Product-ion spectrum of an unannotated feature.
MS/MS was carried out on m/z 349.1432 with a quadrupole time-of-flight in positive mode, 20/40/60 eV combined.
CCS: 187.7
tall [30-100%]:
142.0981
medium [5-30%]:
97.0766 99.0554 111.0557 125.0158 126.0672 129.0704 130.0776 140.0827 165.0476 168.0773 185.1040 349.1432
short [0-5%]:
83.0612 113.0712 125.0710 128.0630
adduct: [M+H]+
neutral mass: 348.1353
precursor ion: C17H22ClN4O2+
formula: C17H21ClN4O2
rdbe: 9
groups: urea; benzene ring; piperazine; aryl chloride
smiles: O=C(NC1CC(c2ccc(Cl)cc2)C1)N1CCN2C(=O)NCC2C1
